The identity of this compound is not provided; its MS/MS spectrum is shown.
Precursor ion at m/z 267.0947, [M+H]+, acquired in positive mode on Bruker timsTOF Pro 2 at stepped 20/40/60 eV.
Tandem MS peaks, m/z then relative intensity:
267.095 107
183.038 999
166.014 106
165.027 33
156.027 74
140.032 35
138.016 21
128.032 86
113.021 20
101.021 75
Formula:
C13H12F2N2O2
Identify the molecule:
6,7-difluoro-3-[(1-hydroxycyclobutyl)methyl]-3,4-dihydroquinazolin-4-one
Any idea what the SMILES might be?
C1CCC1(O)Cn1cnc2cc(F)c(F)cc2c1=O
